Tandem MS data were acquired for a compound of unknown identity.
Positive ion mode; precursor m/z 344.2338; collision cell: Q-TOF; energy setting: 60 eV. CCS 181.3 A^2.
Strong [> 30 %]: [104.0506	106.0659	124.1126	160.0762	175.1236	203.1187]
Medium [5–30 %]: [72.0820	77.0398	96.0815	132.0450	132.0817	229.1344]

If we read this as [M+H]+, the neutral should be 344.2338 - 1.0073 = 343.2265 Da.
Formula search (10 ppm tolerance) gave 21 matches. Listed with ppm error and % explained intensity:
C20H29N3O2 +1.6 ppm, 100%
C15H30ClN7 +4.1 ppm, 77%
C15H27F2N7 -9.0 ppm, 82%
C16H25N9 +9.4 ppm, 96%
Formula C20H29N3O2 matches the most product ion signal (+1.6 ppm, 8 rings plus double bonds).
Fragment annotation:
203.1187 C12H15N2O+, loss of C8H15NO
160.0762 C10H10NO+, loss of C10H20N2O
124.1126 C8H14N+, loss of C12H16N2O2
106.0659 C7H8N+, loss of C13H22N2O2
104.0506 C7H6N+, loss of C13H24N2O2
Substructures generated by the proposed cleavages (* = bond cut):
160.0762 *C1CCN(c2ccccc2)C1=O
106.0659 *CN(*)c1ccccc1
104.0506 *CN(*)c1ccccc1
Verdict: O=C1C(N2CCCC(N3CCOCC3)CC2)CCN1c1ccccc1 (formula C20H29N3O2).
